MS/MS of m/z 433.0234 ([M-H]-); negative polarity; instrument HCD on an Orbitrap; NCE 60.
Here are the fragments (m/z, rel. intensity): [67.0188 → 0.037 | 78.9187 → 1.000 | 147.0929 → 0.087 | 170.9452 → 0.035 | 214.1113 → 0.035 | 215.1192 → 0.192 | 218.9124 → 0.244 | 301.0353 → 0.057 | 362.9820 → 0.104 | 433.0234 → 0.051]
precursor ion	C19H18BrN2O3S-
diagnostic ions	78.9187 = bromide
formula	C19H19BrN2O3S
rdbe	11
groups	amide; aniline nitrogen; sulfonamide; benzene ring; aryl bromide
smiles	O=C(C1CC1)N1CCCc2ccc(NS(=O)(=O)c3ccc(Br)cc3)cc21
